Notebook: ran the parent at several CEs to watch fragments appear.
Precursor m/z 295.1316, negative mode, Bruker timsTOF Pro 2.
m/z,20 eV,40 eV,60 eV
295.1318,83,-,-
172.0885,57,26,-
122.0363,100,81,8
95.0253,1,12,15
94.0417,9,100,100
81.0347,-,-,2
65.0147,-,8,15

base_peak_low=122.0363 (C5H4N3O-); base_peak_high=94.0417 (C4H4N3-)
{"adduct": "[M-H]-", "fragments": "172.0885 C10H10N3-, 122.0363 C5H4N3O-, 95.0253 C4H3N2O-, 94.0417 C4H4N3-, 65.0147 C3HN2-", "formula": "C15H16N6O", "smiles": "Cc1ccccc1-n1nccc1NC(=O)CCc1nnc[nH]1"}
